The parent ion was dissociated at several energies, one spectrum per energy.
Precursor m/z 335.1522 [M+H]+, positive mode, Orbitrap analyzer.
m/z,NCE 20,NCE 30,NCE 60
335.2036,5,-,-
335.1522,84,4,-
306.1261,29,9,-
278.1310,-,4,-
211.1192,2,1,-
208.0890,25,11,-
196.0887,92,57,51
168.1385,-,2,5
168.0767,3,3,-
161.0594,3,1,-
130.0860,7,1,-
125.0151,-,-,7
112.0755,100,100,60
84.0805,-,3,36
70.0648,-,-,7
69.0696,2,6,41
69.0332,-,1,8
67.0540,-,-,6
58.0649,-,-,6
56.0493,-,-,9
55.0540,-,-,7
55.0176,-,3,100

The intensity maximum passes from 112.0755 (C6H10NO+) at low energy to 55.0176 (C3H3O+) at high energy.
FORMULA: C18H23ClN2O2
SMILES: CC1(C(=O)N2CCC(c3cccc(Cl)c3)CC2)CCC(=O)NC1
